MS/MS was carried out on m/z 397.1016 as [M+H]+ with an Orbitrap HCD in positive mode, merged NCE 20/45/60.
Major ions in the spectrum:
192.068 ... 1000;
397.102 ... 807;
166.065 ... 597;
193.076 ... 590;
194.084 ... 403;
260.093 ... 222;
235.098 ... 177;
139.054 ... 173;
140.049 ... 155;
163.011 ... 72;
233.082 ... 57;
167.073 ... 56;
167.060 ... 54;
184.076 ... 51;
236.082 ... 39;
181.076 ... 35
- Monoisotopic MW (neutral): 396.0946
- Which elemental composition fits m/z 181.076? C12H9N2+
- Loss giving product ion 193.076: C6H3F3N4O
- Empirical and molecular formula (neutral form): C19H11F3N6O
- Compute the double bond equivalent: 16
- Identify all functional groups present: benzene ring, pyrazole, pyrimidine, trifluoromethyl
- Structure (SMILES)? FC(F)(F)c1cc(Oc2ccc(-n3ncc4ccccc43)cc2)n2ncnc2n1
